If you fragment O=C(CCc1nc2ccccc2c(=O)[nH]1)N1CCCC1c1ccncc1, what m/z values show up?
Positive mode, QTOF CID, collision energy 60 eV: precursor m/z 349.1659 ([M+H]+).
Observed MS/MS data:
Large [30-100%]: 173.071 [C10H9N2O+] | Medium [5-30%]: 130.065 [C9H8N+]; 132.045 [C8H6NO+]; 155.061 [C10H7N2+]; 120.045; 92.050 [C6H6N+]; 201.067 [C11H9N2O2+]; 80.049 [C5H6N+] | Small [0-5%]: 144.045 [C9H6NO+]; 117.057 [C8H7N+]; 70.065 [C4H8N+]; 145.040 [C8H5N2O+]; 77.039 [C6H5+]; 156.045 [C10H6NO+]
CCS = 178.6
